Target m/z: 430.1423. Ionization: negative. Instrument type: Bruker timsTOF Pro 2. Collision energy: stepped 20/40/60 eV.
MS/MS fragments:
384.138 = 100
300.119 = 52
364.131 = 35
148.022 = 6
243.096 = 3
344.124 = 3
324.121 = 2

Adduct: [M+HCOO]-
Formula: C18H22F3N3OS
Name: 3,3,3-trifluoro-N-({1-[(5-methyl-1,3-benzothiazol-2-yl)methyl]piperidin-3-yl}methyl)propanamide
Smiles: Cc1ccc2sc(CN3CCCC(CNC(=O)CC(F)(F)F)C3)nc2c1
